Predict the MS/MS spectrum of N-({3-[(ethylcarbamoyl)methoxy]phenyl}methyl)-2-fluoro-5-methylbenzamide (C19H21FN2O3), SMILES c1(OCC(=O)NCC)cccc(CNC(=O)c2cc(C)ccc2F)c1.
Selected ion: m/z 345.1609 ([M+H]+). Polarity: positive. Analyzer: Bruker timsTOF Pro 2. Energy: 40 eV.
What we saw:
INTENSE (above 30% of base peak): 137.040 121.065 107.049 93.070 91.055. MODERATE (5-30%): 109.045 77.039. FAINT (below 5%): 192.103 149.060 135.081 134.097 109.066 103.054 79.055.
